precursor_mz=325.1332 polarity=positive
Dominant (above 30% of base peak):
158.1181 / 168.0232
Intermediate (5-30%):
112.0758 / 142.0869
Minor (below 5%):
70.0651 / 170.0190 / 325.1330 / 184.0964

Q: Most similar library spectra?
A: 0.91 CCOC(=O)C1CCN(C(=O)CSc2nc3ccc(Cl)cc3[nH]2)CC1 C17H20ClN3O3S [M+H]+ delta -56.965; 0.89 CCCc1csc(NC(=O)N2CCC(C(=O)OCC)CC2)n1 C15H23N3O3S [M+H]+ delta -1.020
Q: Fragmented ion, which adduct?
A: [M+H]+
Q: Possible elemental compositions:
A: C14H20N4O3S (+1.0 ppm), C13H22ClFN2O4 (+2.2 ppm), C11H18F6N2O2 (-4.1 ppm); 49 CHNOPSFCl formulas within 10 ppm
Q: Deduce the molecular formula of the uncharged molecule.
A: C14H20N4O3S
Q: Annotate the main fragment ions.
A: 168.0232 C6H6N3OS+; 158.1181 C8H16NO2+; 142.0869 C7H12NO2+; 112.0758 C6H10NO+; 70.0651 C4H8N+
Q: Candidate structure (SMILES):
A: CCOC(=O)CCN(C(=O)Nc1nnc(C2CC2)s1)C1CC1
Q: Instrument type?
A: Bruker timsTOF Pro 2
Q: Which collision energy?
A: 20 eV
Q: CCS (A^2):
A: 177.4
